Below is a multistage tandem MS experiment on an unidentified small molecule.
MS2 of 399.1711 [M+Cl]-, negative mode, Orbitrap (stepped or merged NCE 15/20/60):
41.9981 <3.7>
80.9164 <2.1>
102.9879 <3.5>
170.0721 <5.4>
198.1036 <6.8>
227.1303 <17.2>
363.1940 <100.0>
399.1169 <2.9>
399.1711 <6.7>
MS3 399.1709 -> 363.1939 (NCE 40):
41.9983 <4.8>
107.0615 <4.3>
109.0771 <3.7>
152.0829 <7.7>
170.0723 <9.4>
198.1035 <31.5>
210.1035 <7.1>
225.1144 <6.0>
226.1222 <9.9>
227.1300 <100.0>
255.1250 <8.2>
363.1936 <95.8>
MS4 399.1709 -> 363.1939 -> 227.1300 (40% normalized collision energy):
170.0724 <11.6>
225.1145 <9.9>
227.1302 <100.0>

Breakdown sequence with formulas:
C20H24ClN6O- -(ClH)-> C20H23N6O- -(C7H8N2O)-> C13H15N4-
1. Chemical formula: C20H24N6O
2. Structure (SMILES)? CC(C)(C(=O)N1CCC(c2nc(-c3ccccc3)n[nH]2)CC1)c1cnc[nH]1
